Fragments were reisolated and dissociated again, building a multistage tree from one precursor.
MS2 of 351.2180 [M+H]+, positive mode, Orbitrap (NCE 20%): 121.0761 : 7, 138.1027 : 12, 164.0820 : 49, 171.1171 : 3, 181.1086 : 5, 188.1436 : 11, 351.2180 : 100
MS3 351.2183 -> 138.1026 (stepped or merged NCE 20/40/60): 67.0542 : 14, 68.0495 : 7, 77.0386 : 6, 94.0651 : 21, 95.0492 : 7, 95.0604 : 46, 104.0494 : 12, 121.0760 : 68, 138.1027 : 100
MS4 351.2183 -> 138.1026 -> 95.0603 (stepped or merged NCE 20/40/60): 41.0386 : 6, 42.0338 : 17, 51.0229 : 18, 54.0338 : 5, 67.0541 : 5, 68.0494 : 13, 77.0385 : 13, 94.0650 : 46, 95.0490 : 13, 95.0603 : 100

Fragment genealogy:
C21H27N4O+ -(C14H15NO)-> C7H12N3+ -(C2H5N)-> C5H7N2+
Top-ranked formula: C21H26N4O
Structural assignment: O=C(NC1CCc2nc[nH]c2C1)NC1C2CCC1Cc1ccccc1C2
